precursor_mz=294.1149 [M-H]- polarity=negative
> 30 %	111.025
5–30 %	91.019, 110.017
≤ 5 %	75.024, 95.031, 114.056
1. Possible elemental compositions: C15H18FNO4 (+0.6 ppm), C16H14FN5 (-3.9 ppm), C18H17NO3 (+4.5 ppm), C6H17F4N7S (+6.6 ppm); 27 CHNOPSFCl formulas within 10 ppm
2. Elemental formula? C15H18FNO4
3. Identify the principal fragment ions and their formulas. 111.025 C6H4FO-, 110.017 C6H3FO-, 91.019 C6H3O-
4. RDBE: 7
5. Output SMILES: c1(F)ccccc1OC(CC)C(=O)N1CCCC1C(=O)O
6. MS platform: Bruker timsTOF Pro 2
7. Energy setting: 60 eV
8. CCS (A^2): 168.6
